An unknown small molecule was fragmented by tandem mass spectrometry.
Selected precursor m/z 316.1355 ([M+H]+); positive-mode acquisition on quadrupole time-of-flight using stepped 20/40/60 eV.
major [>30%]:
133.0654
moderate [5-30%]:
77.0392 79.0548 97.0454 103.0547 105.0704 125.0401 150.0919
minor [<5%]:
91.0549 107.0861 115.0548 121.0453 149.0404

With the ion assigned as [M+H]+, the free molecule has mass 316.1355 - 1.0073 = 315.1282.
Against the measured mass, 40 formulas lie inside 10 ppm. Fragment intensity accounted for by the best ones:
C15H19F2NO4 0.0 ppm, 100%
C18H18FNO3 +3.7 ppm, 100%
C16H15F2N5 -4.2 ppm, 100%
Equal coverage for C18H18FNO3 and C16H15F2N5 in the MS/MS; the formula we report is C18H18FNO3 (+3.7 ppm, RDBE 10).
Main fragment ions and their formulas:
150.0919 C9H12NO+, loss of C9H7FO2
115.0548 C9H7+, loss of C9H12FNO3
105.0704 C8H9+, loss of C10H10FNO3
103.0547 C8H7+, loss of C10H12FNO3
97.0454 C6H6F+, loss of C12H13NO3
Substructures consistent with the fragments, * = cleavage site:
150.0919 *NC(=O)c1ccccc1CC
105.0704 *c1ccccc1CC
103.0547 *c1ccccc1CC
97.0454 *c1ccc(F)cc1
Confirmed: CCc1ccccc1C(=O)NC(CC(=O)O)c1ccc(F)cc1 (C18H18FNO3).
